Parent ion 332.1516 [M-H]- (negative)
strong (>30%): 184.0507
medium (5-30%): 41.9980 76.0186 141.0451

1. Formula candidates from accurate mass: C19H19N5O (-0.3 ppm), C9H25FN5O5P (+3.4 ppm), C18H23NO5 (+3.8 ppm); 18 CHNOPSFCl formulas within 5 ppm
2. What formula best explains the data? C19H19N5O
3. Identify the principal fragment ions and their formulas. 76.0186 C5H2N-; 41.9980 CNO-
4. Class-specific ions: 41.9980 = cyanate
5. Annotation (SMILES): O=C(Nc1cccc(-c2ccn[nH]2)c1)c1ccc(N2CCCC2)nc1
6. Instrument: Orbitrap ID-X
7. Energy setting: 60% (normalized)
